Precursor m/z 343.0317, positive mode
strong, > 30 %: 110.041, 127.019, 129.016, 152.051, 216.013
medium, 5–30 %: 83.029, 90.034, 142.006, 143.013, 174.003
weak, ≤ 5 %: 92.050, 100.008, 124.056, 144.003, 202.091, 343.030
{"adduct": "[M+H]+", "formula": "C14H12ClFN2O3S", "groups": "amide; aniline nitrogen; sulfonamide; benzene ring; aryl fluoride; aryl chloride", "smiles": "CC(=O)Nc1cc(S(=O)(=O)Nc2cccc(Cl)c2)ccc1F", "instrument": "Bruker timsTOF Pro 2", "collision_energy": "20/40/60 eV combined", "ccs": "176.7"}
